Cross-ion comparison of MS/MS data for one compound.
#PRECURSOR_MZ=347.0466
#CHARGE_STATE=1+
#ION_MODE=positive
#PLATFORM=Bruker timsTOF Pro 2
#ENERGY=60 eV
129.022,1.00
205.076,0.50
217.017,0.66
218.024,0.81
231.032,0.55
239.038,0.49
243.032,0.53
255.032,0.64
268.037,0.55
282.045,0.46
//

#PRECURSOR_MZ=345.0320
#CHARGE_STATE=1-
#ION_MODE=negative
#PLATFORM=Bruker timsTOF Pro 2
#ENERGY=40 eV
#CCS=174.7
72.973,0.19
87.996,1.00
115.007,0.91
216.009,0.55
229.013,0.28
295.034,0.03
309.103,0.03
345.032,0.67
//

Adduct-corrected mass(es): 346.0393 from 347.0466 as [M+H]+; 346.0393 from 345.0320 as [M-H]-.
{"formula": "C16H12Cl2N4O", "fragments": "from the [M+H]+ precursor, 282.045 C15H9ClN3O+; 231.032 C12H8ClN2O+; 217.017 C11H6ClN2O+", "smiles": "Cn1ncc(Cl)c1C=C1CCn2c1nc1cc(Cl)ccc1c2=O"}
